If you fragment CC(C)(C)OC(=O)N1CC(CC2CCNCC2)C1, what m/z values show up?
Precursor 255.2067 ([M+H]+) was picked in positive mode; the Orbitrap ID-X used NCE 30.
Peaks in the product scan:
strong (>30%): 155.1543 [C9H19N2+] 199.1443 [C10H19N2O2+]
medium (5-30%): 57.0698 [C4H9+] 135.0109 138.1279 [C9H16N+] 181.1338 [C10H17N2O+]
weak (<5%): 123.0109 126.1277 [C8H16N+] 255.2071 [C14H27N2O2+]
